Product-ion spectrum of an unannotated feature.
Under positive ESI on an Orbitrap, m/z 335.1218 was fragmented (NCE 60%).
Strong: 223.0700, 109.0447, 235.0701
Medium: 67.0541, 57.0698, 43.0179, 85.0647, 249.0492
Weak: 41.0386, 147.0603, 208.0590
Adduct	[M+H]+
Formula	C17H19FN2O2S
Smiles	Fc1ccc(Cc2sc(NC(=O)C3CCCOC3)nc2C)cc1
